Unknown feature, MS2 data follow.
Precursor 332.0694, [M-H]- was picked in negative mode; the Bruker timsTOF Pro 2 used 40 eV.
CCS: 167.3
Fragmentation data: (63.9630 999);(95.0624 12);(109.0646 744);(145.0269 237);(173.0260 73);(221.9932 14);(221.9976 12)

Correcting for [M-H]-, the parent compound comes out at 332.0694 + 1.0073 = 333.0767 Da.
Q: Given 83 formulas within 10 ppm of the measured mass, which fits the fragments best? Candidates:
C13H14F3N3O2S +2.4 ppm, 100%
C11H11N9O2S +3.1 ppm, 100%
C15H15N3O4S -5.0 ppm, 100%
Fragment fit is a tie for C13H14F3N3O2S and C11H11N9O2S. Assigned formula C13H14F3N3O2S (+2.4 ppm, RDBE 7).
Interpreting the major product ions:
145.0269 C7H4F3-, loss of C6H9N3O2S
63.9630 O2S-, loss of C13H13F3N3
Substructure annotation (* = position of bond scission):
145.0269 *c1ccccc1C(F)(F)F
The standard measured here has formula C13H14F3N3O2S and structure Cc1cc(NS(=O)(=O)Cc2ccccc2C(F)(F)F)n(C)n1.
